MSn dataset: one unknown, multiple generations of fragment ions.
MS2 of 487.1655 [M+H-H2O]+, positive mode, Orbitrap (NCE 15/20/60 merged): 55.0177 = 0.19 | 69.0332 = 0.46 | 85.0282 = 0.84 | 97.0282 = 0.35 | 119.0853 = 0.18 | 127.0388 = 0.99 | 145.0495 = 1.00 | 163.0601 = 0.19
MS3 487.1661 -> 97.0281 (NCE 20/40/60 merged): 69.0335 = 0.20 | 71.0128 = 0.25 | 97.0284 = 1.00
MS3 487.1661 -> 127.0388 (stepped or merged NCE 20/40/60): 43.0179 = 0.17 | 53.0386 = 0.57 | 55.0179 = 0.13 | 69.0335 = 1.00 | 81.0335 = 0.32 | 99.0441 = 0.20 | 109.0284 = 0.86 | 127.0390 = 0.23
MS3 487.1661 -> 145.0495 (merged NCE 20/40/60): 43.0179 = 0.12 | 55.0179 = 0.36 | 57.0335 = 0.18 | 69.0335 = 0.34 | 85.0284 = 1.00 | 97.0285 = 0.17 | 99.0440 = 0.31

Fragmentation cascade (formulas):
C18H31O15+ -(C13H26O13)-> C5H5O2+
C18H31O15+ -(C12H24O12)-> C6H7O3+
C18H31O15+ -(C12H22O11)-> C6H9O4+
Which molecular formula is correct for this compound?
C18H32O16
Which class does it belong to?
Organic oxygen compounds > Organooxygen compounds > Carbohydrates and carbohydrate conjugates
Resolved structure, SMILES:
OCC1OC(OC2C(O)C(CO)OC2(CO)OC2OC(CO)C(O)C(O)C2O)C(O)C(O)C1O
Structure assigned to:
Melezitose
